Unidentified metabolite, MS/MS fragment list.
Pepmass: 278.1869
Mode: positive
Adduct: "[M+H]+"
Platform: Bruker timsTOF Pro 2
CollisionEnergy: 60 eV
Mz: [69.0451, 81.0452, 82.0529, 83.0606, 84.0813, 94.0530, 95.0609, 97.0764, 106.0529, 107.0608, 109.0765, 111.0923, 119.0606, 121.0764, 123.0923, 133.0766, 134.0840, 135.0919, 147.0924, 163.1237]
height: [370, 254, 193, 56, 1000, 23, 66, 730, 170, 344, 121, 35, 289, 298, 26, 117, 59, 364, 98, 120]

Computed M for [M+H]+: 278.1869 - 1.0073 = 277.1796
Exam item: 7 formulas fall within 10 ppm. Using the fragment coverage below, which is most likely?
C8H23N9S -0.3 ppm, 61%
C15H23N3O2 +2.2 ppm, 100%
C8H20FN9O +7.7 ppm, 70%
In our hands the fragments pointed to C15H23N3O2: +2.2 ppm, RDBE 6.
Taking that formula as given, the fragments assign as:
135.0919 C8H11N2+, loss of C7H13NO2
107.0608 C6H7N2+, loss of C9H17NO2
97.0764 C5H9N2+, loss of C10H15NO2
84.0813 C5H10N+, loss of C10H14N2O2; tetrahydropyridinium (piperidine type)
69.0451 C3H5N2+, loss of C12H19NO2
For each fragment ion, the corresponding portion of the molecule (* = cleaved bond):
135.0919 *CCC(*)c1nccn1CC
107.0608 *C(*)c1nccn1CC
97.0764 *c1nccn1CC
84.0813 *C1CCCCN1*
What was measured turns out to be CCn1ccnc1C1CCCCN1C(=O)C1CCOC1, i.e. C15H23N3O2.
